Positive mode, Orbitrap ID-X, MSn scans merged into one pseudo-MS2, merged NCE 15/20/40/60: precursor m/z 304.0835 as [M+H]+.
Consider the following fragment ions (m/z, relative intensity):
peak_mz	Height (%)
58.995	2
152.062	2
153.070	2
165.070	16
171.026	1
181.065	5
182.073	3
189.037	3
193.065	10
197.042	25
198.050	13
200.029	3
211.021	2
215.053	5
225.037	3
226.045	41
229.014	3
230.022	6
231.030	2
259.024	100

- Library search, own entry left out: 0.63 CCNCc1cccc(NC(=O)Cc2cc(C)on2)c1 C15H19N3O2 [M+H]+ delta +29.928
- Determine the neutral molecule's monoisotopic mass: 303.0752
- What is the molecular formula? C16H17NOS2
- Precursor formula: C16H18NOS2+
- Key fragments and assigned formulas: 259.024 C14H11OS2+, 226.045 C14H10OS+, 197.042 C13H9S+
- Structural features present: ketone, tertiary amine, thioether, benzene ring, thiophene
- Best-matching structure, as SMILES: C1(=O)c2ccccc2CSc2c(CN(C)C)sc(C)c21
